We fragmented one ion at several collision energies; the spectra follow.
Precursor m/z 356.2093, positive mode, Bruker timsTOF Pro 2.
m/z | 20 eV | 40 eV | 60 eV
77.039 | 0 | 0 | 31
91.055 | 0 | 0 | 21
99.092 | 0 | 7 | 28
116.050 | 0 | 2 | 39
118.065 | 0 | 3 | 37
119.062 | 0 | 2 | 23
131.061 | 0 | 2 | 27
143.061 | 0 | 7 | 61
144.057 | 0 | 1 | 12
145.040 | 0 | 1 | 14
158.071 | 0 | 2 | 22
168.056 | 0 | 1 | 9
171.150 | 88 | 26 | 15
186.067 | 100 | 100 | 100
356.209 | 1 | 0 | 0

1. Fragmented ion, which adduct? [M+H]+
2. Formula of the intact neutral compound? C19H25N5O2
3. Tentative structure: O=C(Nc1ccn(-c2ccccc2)n1)N1CCN(CC2CCOC2)CC1
